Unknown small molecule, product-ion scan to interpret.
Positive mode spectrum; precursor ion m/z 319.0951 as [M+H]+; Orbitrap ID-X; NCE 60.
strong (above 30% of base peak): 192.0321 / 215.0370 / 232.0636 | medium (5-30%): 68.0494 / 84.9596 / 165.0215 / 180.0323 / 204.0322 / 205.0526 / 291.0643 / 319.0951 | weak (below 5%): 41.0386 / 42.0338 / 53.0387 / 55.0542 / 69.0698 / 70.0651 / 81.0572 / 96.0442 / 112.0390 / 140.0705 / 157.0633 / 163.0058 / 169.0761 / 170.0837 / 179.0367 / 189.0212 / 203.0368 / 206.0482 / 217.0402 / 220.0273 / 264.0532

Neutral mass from [M+H]+: 319.0951 - 1.0073 = 318.0878 Da.
How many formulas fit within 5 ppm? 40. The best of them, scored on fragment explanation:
C14H15N4O3P -1.1 ppm, 97%
C10H20F2N2O3S2 -1.6 ppm, 86%
C15H15ClN4O2 -1.7 ppm, 97%
C12H18N2O6S -2.3 ppm, 93%
C8H12ClFN10O +3.2 ppm, 93%
Product-ion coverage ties C15H15ClN4O2 with C14H15N4O3P; formula assigned as C15H15ClN4O2 (-1.7 ppm, RDBE 10).
How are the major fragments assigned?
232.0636 C12H11ClN3+, loss of C3H5NO2
215.0370 C12H8ClN2+, loss of C3H8N2O2
205.0526 C11H10ClN2+, loss of C4H6N2O2
204.0322 C10H7ClN3+, loss of C5H9NO2
192.0321 C9H7ClN3+, loss of C6H9NO2
Proposed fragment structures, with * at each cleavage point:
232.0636 *C1CCN(c2ncnc3ccc(Cl)cc23)C1
Correct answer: O=C1OCCN1C1CCN(c2ncnc3ccc(Cl)cc23)C1 with formula C15H15ClN4O2
